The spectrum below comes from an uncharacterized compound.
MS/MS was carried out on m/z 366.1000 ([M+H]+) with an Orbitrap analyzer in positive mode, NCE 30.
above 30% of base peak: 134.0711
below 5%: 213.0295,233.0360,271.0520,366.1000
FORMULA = C16H14F3N5S
SMILES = CN(c1nc2c(C(F)(F)F)cccc2s1)C1CN(c2cnccn2)C1
